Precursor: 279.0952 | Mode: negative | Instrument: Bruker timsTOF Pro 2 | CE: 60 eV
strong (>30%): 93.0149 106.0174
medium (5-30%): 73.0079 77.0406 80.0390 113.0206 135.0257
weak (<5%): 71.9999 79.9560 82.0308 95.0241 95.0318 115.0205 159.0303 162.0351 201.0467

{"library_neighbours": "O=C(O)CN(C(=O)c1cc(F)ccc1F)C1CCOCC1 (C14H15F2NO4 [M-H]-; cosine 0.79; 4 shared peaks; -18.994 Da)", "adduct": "[M-H]-", "candidate_formulas": "C14H14F2N2O2 (+0.5 ppm), C14H17FN2OS (-7.4 ppm), C20H12N2 (+8.7 ppm); 29 CHNOPSFCl formulas within 10 ppm", "formula": "C14H14F2N2O2", "fragments": "113.0206 C6H3F2-; 106.0174 C5H2N2O-; 93.0149 C6H2F-", "smiles": "Cc1noc(C)c1C(=O)NC(C)c1ccc(F)cc1F"}
